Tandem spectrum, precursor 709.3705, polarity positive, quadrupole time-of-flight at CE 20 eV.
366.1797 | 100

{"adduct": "[2M+Na]+", "formula": "C19H25N3O3", "precursor_ion": "C38H50N6NaO6+"}
